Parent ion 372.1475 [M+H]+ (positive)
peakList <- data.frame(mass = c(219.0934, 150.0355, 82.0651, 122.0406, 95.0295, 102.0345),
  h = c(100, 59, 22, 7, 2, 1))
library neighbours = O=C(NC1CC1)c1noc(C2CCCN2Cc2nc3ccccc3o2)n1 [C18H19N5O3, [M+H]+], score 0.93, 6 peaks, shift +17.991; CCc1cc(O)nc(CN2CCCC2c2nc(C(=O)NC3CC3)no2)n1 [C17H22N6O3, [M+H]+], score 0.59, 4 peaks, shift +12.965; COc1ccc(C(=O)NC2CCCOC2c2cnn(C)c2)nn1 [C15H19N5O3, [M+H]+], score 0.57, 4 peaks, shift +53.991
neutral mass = 371.1394
candidate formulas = C18H18FN5O3 (+2.3 ppm), C15H23Cl2N7 (+2.8 ppm), C15H24F3NO4S (+6.5 ppm), C15H22FN5O3S (-6.8 ppm), C16H28Cl2FNO3 (-7.6 ppm); 76 CHNOPSFCl formulas within 10 ppm
formula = C18H18FN5O3
fragments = 219.0934 C12H12FN2O+; 150.0355 C8H5FNO+; 122.0406 C7H5FN+; 82.0651 C5H8N+
smiles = O=C(NC1CC1)c1noc(C2CCCN2Cc2nc3cc(F)ccc3o2)n1
instrument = Bruker timsTOF Pro 2
collision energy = stepped 20/40/60 eV
ccs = 184.4
